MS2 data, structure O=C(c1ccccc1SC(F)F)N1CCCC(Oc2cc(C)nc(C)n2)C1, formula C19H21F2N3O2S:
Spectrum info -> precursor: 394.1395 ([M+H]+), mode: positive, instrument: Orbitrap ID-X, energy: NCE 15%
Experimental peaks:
Peak m/z|RelativeIntensity
270.0759|100
394.1389|16
125.0707|15
187.0024|5
250.0693|2
